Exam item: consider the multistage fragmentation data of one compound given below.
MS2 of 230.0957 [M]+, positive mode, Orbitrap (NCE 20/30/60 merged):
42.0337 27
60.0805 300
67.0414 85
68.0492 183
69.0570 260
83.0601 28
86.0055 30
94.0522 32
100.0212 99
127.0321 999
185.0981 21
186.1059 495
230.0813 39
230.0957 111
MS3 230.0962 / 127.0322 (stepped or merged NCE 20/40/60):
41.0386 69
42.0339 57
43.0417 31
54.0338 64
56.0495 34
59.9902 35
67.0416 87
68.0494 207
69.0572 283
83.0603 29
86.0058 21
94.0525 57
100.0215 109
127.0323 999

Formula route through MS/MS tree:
C9H16N3O2S+, minus C4H9NO2 gives C5H7N2S+
- Identify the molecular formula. C9H16N3O2S+
- Can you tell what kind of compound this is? Organic acids and derivatives > Carboxylic acids and derivatives > Amino acids, peptides, and analogues
- So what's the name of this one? trimethyl-[(2S)-1-oxidanyl-1-oxidanylidene-3-(2-sulfanylidene-1,3-dihydroimidazol-4-yl)propan-2-yl]azanium
- Predicted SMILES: C[N+](C)(C)C(Cc1c[nH]c(=S)[nH]1)C(=O)O
